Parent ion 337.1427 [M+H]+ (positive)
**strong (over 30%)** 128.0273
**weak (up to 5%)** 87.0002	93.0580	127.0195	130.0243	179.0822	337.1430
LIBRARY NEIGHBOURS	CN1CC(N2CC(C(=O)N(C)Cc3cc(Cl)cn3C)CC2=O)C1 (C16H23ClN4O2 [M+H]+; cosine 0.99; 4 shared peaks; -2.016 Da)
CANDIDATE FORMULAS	C16H21ClN4O2 (+0.4 ppm), C12H14F2N10 (-5.0 ppm), C13H24F4O3S (-8.3 ppm); 64 CHNOPSFCl formulas within 10 ppm
FORMULA	C16H21ClN4O2
FRAGMENTS	128.0273 C6H7ClN+, 93.0580 C6H7N+
SMILES	CN(Cc1cc(Cl)cn1C)C(=O)C1CCCOC1c1ncc[nH]1
NAME	(2R,3R)-N-[(4-chloro-1-methyl-1H-pyrrol-2-yl)methyl]-2-(1H-imidazol-2-yl)-N-methyloxane-3-carboxamide
INSTRUMENT	Bruker timsTOF Pro 2
COLLISION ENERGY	20/40/60 eV combined
CCS	171.6
